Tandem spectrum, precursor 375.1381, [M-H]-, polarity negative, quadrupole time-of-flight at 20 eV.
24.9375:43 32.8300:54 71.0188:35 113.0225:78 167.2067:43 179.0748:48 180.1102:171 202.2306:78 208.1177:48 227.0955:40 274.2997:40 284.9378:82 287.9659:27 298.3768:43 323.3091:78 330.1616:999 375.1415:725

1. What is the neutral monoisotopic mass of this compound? 376.1457
2. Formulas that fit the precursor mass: C19H24N2O4S (-0.8 ppm), C11H26ClFN6O3S (-1.6 ppm), C14H27F2O7P (-2.3 ppm), C18H27Cl2FN2O (-8.2 ppm), C12H24F3N4O4P (-8.9 ppm); 110 CHNOPSFCl formulas within 10 ppm
3. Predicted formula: C19H24N2O4S
4. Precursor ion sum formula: C19H23N2O4S-
5. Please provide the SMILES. O=C(Nc1ccc(S(=O)(=O)N2CC3CC4CC3C2C4O)cc1)C1CCC1
